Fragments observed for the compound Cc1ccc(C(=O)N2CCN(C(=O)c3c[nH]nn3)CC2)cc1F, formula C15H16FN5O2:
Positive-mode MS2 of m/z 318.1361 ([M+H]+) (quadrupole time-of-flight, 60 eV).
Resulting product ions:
strong (>30%): 83.030 109.045 137.040
weak (<5%): 70.028 84.068 89.039 91.055 96.023 121.047 130.066
